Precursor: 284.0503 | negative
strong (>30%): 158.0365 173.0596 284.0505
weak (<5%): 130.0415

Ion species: [M-H]-
What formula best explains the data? C14H11N3O2S
Major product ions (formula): 158.0365 C8H4N3O-; 130.0415 C7H4N3-
In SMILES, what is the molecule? CC(=O)Nc1ccc(-c2noc(-c3ccsc3)n2)cc1
MS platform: Bruker timsTOF Pro 2
Collision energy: 20/40/60 eV combined
CCS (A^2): 170.8
